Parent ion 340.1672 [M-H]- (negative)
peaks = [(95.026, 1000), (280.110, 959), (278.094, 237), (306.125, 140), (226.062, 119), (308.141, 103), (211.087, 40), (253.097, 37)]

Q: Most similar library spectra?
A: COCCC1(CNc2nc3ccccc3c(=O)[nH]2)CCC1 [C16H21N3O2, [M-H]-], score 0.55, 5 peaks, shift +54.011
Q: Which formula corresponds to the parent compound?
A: C19H23N3O3
Q: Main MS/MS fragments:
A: 308.141 C18H18N3O2-; 306.125 C18H16N3O2-; 280.110 C16H14N3O2-; 278.094 C16H12N3O2-; 253.097 C15H13N2O2-; 226.062 C12H8N3O2-; 95.026 C4H3N2O-
Q: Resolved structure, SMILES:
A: COCCC1(C(=O)Nc2cccc(Cn3cccnc3=O)c2)CCC1
Q: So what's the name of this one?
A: 1-(2-methoxyethyl)-N-{3-[(2-oxo-1,2-dihydropyrimidin-1-yl)methyl]phenyl}cyclobutane-1-carboxamide
Q: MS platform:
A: Bruker timsTOF Pro 2
Q: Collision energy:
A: 40 eV
Q: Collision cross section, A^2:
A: 189.7
